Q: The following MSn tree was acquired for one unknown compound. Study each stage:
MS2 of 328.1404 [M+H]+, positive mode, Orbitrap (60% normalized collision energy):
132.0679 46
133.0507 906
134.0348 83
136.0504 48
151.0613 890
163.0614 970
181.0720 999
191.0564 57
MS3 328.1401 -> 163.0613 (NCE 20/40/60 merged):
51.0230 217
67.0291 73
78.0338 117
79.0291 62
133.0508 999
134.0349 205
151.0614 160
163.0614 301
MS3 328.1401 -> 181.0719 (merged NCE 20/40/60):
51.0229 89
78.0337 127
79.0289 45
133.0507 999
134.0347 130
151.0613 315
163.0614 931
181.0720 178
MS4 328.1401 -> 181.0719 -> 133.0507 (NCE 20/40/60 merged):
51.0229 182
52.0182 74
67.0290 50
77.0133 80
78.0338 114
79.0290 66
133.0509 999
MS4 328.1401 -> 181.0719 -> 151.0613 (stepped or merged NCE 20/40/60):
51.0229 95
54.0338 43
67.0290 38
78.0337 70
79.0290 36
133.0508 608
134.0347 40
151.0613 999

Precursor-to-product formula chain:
C16H18N5O3+ -(C9H11NO2)-> C7H7N4O+
- Proposed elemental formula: C16H17N5O3
- SMILES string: CCOc1ccccc1NC(=O)Cn1cnc2c(cnn2C)c1=O
